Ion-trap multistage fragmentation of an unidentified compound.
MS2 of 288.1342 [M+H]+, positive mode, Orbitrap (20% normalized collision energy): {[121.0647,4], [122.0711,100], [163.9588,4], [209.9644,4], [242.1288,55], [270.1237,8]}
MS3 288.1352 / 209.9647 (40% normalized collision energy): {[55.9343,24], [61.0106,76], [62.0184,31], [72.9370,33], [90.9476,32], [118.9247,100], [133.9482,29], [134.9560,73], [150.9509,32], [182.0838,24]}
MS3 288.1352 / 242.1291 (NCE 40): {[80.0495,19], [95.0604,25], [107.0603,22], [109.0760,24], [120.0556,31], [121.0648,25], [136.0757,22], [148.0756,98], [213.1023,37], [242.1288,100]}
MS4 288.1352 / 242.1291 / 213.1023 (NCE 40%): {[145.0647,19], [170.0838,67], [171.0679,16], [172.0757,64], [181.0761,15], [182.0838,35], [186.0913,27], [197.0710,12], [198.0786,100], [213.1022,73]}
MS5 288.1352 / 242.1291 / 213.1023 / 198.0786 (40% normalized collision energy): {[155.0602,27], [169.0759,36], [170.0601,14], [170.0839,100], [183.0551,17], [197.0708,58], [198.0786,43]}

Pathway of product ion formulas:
C15H18N3O3+, minus CH2O2 gives C14H16N3O+, minus CH3N gives C13H13N2O+, minus CH3 gives C12H10N2O+
1. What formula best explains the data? C15H17N3O3
2. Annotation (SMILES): c1n[nH]c2c1CCN(C(=O)C(O)c1cccc(OC)c1)C2
